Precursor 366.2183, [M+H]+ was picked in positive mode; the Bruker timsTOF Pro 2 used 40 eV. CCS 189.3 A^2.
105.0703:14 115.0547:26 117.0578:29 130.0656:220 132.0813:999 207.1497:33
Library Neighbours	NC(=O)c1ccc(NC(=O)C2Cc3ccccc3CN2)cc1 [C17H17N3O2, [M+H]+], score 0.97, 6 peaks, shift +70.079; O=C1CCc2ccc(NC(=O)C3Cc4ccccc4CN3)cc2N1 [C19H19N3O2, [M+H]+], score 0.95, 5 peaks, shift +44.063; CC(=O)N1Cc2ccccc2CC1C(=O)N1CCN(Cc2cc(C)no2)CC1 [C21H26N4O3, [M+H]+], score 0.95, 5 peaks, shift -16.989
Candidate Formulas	C22H27N3O2 (+1.9 ppm), C19H31ClF3N (+3.6 ppm), C14H32ClN7S (-5.0 ppm), C17H33FNO4P (-5.7 ppm), C16H32ClN3O4 (+7.9 ppm); 35 CHNOPSFCl formulas within 10 ppm
Formula	C22H27N3O2
Fragments	207.1497 C12H19N2O+, 132.0813 C9H10N+, 130.0656 C9H8N+
Smiles	Cc1ccc(NC(=O)C2Cc3ccccc3CN2)cc1NC(=O)C(C)(C)C
